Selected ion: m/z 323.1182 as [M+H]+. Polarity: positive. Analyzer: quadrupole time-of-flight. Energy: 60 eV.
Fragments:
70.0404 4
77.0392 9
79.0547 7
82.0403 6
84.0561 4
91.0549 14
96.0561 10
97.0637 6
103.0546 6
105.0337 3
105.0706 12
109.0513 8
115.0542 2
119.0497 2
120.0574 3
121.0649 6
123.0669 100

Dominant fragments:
123.0669 C5H7N4+; 105.0706 C8H9+; 91.0549 C7H7+
m/z 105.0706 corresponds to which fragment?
C8H9+
Composition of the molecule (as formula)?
C14H18N4O3S
What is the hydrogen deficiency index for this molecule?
8
Detected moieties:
methoxy, aniline nitrogen, sulfonamide, benzene ring
Structure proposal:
COc1ccc(S(=O)(=O)N2CCCn3ncnc32)c(C)c1C
